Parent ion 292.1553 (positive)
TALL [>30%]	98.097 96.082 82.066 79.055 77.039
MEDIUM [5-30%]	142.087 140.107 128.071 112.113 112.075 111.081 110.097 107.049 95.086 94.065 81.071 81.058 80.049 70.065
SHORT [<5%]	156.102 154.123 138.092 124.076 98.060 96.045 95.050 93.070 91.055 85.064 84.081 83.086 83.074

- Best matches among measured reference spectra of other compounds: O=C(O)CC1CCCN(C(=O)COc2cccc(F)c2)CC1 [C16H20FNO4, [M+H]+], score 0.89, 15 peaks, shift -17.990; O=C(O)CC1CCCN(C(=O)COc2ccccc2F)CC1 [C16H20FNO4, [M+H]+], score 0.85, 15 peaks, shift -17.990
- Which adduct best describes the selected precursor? [M+H]+
- Formula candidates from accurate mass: C16H21NO4 (+3.3 ppm), C14H26FNS2 (-3.6 ppm), C14H23F2NOS (+4.1 ppm); 18 CHNOPSFCl formulas within 10 ppm
- Elemental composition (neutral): C16H21NO4
- Major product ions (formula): 96.082 C6H10N+; 82.066 C5H8N+; 77.039 C6H5+
- In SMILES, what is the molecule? O(CC(=O)N1CCCC(CC(=O)O)CC1)c1ccccc1
- Structure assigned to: 2-[1-(2-phenoxyacetyl)azepan-4-yl]acetic acid
- Instrument: Bruker timsTOF Pro 2
- CE: 60 eV
